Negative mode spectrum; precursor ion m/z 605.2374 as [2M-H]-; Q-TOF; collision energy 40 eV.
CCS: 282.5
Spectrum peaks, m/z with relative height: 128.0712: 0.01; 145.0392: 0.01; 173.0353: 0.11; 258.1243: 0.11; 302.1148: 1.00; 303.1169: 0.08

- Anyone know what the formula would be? C15H17N3O4
- Which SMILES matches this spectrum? O=C(O)C1CCCN(C(=O)Cn2c(=O)[nH]c3ccccc32)C1
